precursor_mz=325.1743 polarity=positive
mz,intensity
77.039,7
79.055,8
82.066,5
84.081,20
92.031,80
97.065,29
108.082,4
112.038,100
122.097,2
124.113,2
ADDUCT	[M+H]+
CANDIDATE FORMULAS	C11H25ClN6O3 (-2.0 ppm), C14H23F3N2O3 (+2.9 ppm), C20H24N2S (+3.1 ppm), C10H22F2N8S (+4.3 ppm), C12H23ClF2N6 (+9.1 ppm); 35 CHNOPSFCl formulas within 10 ppm
FORMULA	C14H23F3N2O3
FRAGMENTS	112.038 C3H5F3N+, 97.065 C6H9O+, 92.031 C3H4F2N+
RDBE	3
SMILES	CC1(C)CN(C(=O)CNCC(F)(F)F)CC2(CCCOC2)O1
INSTRUMENT	Bruker timsTOF Pro 2
COLLISION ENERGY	60 eV
CCS	169.7
